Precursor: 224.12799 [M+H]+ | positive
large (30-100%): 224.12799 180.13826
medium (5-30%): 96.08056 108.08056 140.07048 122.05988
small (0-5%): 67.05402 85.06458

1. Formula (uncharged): C12H17NO3
2. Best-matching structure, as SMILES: Cc1cc(C(=O)O)c(C)n1C1CCOCC1
3. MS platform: Orbitrap ID-X
4. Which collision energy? 15% (normalized)
